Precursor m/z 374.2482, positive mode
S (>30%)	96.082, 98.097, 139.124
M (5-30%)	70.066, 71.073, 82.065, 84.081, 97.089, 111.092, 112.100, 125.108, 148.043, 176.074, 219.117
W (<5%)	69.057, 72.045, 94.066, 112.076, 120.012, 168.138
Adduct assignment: [M+H]+
Deduce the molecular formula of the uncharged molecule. C18H35N3O3S
Give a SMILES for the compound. CCN(C1CCN(CCC(=O)NCC2CCCCC2)CC1)S(C)(=O)=O
Instrument: Bruker timsTOF Pro 2
Collision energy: 60 eV
CCS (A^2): 201.7
